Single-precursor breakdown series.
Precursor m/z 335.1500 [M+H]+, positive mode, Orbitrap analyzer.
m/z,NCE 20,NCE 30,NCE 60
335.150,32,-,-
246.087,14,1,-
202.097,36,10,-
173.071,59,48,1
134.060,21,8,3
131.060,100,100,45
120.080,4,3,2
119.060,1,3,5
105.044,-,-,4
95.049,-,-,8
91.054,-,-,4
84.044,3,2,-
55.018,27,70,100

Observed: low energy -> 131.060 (C8H7N2+) base peak; high energy -> 55.018 (C3H3O+) base peak.
{"fragments": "202.097 C11H12N3O+, 173.071 C10H9N2O+, 134.060 C8H8NO+, 131.060 C8H7N2+, 55.018 C3H3O+", "formula": "C19H18N4O2", "smiles": "Cc1ccccc1NC(=O)N1CC(c2nc(-c3ccccc3)no2)C1"}
